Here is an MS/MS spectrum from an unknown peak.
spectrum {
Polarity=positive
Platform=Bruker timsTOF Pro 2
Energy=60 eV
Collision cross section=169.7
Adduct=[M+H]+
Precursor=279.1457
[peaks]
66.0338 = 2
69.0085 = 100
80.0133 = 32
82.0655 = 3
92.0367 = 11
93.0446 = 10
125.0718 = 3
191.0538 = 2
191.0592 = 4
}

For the [M+H]+ case the neutral comes to 279.1457 - 1.0073 = 278.1384 Da.
10 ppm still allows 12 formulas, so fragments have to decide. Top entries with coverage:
C13H18N4O3 +1.9 ppm, 96%
C10H19FN4O4 -2.2 ppm, 67%
C11H23N2O4P -4.0 ppm, 67%
Note: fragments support C13H18N4O3 best. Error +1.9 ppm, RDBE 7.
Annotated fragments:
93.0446 C5H5N2+, loss of C8H14N2O3
92.0367 C5H4N2+, loss of C8H15N2O3
80.0133 C4H2NO+, loss of C9H17N3O2
69.0085 C2HN2O+, loss of C11H18N2O2
Suggested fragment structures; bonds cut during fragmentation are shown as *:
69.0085 *c1noc(*)n1
Compound: COCCn1nc(-c2nc(CC(C)C)no2)ccc1=O; Formula: C13H18N4O3
